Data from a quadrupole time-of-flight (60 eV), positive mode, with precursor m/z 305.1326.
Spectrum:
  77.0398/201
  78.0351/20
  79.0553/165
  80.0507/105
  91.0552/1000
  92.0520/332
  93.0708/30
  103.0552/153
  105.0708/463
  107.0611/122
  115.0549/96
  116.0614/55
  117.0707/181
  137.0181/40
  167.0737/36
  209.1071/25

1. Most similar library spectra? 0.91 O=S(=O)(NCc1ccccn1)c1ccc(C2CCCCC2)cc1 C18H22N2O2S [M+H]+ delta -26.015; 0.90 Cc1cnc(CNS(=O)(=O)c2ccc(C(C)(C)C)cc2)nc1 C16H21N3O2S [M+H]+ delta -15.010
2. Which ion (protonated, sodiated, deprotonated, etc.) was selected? [M+H]+
3. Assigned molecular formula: C16H20N2O2S
4. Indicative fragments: 91.0552 = benzyl/tropylium, 77.0398 = phenyl
5. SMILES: CCC(C)c1ccc(S(=O)(=O)NCc2ccccn2)cc1
